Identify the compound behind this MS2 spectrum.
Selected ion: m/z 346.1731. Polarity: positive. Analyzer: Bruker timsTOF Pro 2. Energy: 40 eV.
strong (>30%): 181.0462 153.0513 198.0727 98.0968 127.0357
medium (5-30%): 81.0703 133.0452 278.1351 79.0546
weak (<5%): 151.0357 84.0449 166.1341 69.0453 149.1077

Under [M+H]+, neutral M equals 346.1731 - 1.0073 = 345.1658 Da.
Accurate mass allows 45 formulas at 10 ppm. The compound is C19H21F2N3O (+1.6 ppm, 10 rings plus double bonds).
Which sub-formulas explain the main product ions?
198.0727 C10H10F2NO+, loss of C9H12N2
181.0462 C10H7F2O+, loss of C9H15N3
153.0513 C9H7F2+, loss of C10H15N3O
133.0452 C9H6F+, loss of C10H16FN3O
127.0357 C7H5F2+, loss of C12H17N3O
98.0968 C6H12N+, loss of C13H10F2N2O
81.0703 C6H9+, loss of C13H13F2N3O
Matched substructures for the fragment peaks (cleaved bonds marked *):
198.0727 *NC(=O)C1CC1c1c(F)cccc1F
181.0462 *C(=O)C1CC1c1c(F)cccc1F
153.0513 *C1CC1c1c(F)cccc1F
127.0357 *C(*)c1c(F)cccc1F
Match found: C19H21F2N3O / O=C(NC1CCCCC1n1cccn1)C1CC1c1c(F)cccc1F
